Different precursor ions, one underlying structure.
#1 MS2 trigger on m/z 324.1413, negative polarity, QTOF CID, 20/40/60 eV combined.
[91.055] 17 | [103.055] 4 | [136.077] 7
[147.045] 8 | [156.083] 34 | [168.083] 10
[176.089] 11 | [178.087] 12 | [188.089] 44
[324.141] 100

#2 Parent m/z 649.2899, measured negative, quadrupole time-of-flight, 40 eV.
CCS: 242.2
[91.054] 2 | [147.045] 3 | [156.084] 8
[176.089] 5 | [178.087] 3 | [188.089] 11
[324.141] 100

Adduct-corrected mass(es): 325.1486 from 324.1413 as [M-H]-; 325.1486 from 649.2899 as [2M-H]-.
{"formula": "C17H21F2NO3", "fragments": "from the [2M-H]- precursor, 324.141 C17H20F2NO3-; 188.089 C9H12F2NO-; 178.087 C10H12NO2-; 147.045 C9H7O2-", "smiles": "CN(C(=O)C1CCC(F)(F)CC1)C(Cc1ccccc1)C(=O)O"}
